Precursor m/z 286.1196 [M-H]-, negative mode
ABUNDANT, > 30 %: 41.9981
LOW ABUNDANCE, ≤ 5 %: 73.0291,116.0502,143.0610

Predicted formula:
C15H17N3O3
Identify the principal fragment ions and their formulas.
143.0610 C9H7N2-; 41.9981 CNO-
Which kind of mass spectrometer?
Orbitrap ID-X
Energy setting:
NCE 60
